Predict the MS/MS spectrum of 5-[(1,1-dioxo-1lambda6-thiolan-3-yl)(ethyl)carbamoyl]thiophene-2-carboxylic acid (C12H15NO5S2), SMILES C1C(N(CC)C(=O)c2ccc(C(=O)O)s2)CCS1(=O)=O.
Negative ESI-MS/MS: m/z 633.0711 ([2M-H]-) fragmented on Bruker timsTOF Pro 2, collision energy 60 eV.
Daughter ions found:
low abundance (<5%): [208.081 [C11H14NOS-]]
less abundant (5-30%): [126.002 [C5H4NOS-]]
abundant (>30%): [272.042 [C11H14NO3S2-] / 154.033 [C7H8NOS-]]
Collision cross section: 236.3
